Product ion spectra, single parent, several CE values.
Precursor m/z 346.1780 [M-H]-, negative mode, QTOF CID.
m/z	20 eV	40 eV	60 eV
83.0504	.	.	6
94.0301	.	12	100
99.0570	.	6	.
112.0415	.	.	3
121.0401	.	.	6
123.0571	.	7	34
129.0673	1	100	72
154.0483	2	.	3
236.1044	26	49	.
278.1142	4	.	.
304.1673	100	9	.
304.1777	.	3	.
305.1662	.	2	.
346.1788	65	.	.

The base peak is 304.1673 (C16H22N3O3-) when the collision energy is low and 94.0301 (C5H4NO-) when it is high.
fragments	304.1673 C16H22N3O3-; 236.1044 C11H14N3O3-; 129.0673 C5H9N2O2-; 123.0571 C6H7N2O-; 94.0301 C5H4NO-
formula	C18H25N3O4
smiles	CC(=O)N1CCOCC1C(=O)NCc1cccnc1OC1CCCC1
